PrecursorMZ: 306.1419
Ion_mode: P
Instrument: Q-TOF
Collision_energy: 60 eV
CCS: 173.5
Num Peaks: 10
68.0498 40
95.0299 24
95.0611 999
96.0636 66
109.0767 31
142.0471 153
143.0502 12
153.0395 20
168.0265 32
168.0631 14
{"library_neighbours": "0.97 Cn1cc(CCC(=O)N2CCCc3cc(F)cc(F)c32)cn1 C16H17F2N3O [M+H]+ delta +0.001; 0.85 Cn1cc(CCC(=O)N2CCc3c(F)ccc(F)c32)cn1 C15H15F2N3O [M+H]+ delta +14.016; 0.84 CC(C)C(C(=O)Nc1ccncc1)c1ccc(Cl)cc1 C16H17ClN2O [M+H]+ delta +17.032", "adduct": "[M+H]+", "candidate_formulas": "C16H17F2N3O (+2.1 ppm), C10H20ClN7O2 (-6.8 ppm), C12H23ClF3NO2 (-7.6 ppm); 26 CHNOPSFCl formulas within 10 ppm", "formula": "C16H17F2N3O", "fragments": "168.0265 C8H4F2NO+; 142.0471 C7H6F2N+; 68.0498 C4H6N+", "rdbe": "9", "smiles": "Cn1cc(CCC(=O)N2CCCc3c(F)ccc(F)c32)cn1"}
